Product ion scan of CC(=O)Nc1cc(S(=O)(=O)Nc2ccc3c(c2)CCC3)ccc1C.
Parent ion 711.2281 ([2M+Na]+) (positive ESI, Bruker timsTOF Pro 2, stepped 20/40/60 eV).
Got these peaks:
367.1089 (1000) (C18H20N2NaO3S+); 147.0782 (51); 133.0894 (662) (C9H11N+); 132.0793 (270); 115.0528 (54)
CCS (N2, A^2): 264.4
